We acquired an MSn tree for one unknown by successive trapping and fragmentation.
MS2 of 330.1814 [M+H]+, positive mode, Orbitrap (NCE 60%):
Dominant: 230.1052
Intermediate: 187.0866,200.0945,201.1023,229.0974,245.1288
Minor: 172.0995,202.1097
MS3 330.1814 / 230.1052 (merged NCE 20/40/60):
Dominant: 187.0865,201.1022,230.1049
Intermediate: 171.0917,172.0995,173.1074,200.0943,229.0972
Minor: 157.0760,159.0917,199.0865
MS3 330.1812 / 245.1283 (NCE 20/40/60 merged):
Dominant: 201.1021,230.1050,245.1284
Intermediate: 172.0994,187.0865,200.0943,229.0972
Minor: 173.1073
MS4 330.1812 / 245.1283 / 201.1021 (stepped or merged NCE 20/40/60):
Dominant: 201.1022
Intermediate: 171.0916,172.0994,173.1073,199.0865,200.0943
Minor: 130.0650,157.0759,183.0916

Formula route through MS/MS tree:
C18H24N3O3+, minus C5H10NO gives C13H14N2O2+
C18H24N3O3+, minus C4H7NO gives C14H17N2O2+, minus C2H4O gives C12H13N2O+
Which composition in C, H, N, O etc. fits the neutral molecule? C18H23N3O3. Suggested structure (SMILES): COc1cc(OC)c2nc(C)c3c(c2c1)CN(C(=O)NC(C)C)C3. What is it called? N-isopropyl-6,8-dimethoxy-4-methyl-1,3-dihydro-2H-pyrrolo[3,4-c]quinoline-2-carboxamide.
